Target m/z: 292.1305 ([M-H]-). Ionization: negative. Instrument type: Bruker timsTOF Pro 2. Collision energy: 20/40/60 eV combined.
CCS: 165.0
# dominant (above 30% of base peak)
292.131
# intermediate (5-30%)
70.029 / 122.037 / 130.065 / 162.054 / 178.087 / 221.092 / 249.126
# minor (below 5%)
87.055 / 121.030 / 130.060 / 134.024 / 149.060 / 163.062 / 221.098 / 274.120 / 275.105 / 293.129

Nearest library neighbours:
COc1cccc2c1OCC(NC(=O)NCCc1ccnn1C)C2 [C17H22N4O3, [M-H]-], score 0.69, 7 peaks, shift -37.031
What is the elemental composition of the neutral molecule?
C14H19N3O4
Molecular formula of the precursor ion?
C14H18N3O4-
Major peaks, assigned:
178.087 C10H12NO2-; 122.037 C5H4N3O-; 70.029 C3H4NO-
Library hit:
3-{[(8-methoxy-3,4-dihydro-2H-1-benzopyran-3-yl)carbamoyl]amino}propanamide
Tentative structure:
COc1cccc2c1OCC(NC(=O)NCCC(N)=O)C2
